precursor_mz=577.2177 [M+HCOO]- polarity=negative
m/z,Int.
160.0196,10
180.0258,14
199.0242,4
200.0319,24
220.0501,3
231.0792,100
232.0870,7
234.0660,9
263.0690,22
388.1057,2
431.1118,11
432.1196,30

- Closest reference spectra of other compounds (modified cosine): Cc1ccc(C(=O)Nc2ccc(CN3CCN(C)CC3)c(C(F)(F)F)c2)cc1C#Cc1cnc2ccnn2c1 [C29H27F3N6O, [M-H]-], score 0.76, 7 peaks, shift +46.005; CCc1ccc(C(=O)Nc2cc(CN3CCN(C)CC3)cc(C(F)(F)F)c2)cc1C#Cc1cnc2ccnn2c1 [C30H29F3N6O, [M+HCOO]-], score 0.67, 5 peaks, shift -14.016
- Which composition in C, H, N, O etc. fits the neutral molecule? C29H27F3N6O
- Ion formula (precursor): C30H28F3N6O3-
- Identify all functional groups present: amide, tertiary amine, benzene ring, pyridine, piperazine, pyrazole, trifluoromethyl
- Annotation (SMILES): [nH]1ncc2cc(C#Cc3cc(C(=O)Nc4ccc(CN5CCN(C)CC5)c(C(F)(F)F)c4)ccc3C)cnc12
- Instrument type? Orbitrap ID-X
- Energy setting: NCE 60%
